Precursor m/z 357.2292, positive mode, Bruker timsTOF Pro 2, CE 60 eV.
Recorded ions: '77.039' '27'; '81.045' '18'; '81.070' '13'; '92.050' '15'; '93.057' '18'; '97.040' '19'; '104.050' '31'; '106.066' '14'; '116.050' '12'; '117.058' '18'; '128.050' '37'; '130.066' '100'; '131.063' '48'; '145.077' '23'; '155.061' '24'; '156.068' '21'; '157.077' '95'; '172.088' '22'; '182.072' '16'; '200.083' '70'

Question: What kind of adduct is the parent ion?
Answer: [M+H]+
Question: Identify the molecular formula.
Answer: C20H28N4O2
Question: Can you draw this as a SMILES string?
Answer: Cc1nn(-c2ccccc2)cc1NC(=O)NC1CCC(OC(C)C)CC1
